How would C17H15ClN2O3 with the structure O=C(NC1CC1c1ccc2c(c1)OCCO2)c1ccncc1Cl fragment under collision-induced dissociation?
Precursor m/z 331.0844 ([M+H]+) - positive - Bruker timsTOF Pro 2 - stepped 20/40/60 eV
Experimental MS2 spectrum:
Mass	I(rel)
113.0033	39
128.0268	71
131.0576	23
149.0605	55
175.0761	46
267.1132	100
331.0840	41
